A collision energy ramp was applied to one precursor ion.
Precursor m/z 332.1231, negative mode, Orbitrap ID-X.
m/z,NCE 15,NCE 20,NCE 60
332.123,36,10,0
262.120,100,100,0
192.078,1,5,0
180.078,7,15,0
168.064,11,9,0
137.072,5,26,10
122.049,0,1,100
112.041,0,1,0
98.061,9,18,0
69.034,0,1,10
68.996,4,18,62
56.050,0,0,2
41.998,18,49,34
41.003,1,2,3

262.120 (C13H16N3O3-) rules the low-energy spectrum, and 122.049 (C6H6N2O-) rules the high-energy one.
ADDUCT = [M-H]-
FRAGMENTS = 262.120 C13H16N3O3-, 180.078 C8H10N3O2-, 168.064 C6H9F3NO-, 137.072 C7H9N2O-, 122.049 C6H6N2O-, 98.061 C5H8NO-, 68.996 CF3-, 41.998 CNO-
FORMULA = C14H18F3N3O3
SMILES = COc1ncc(C)cc1NC(=O)N1CCC(O)(C(F)(F)F)CC1
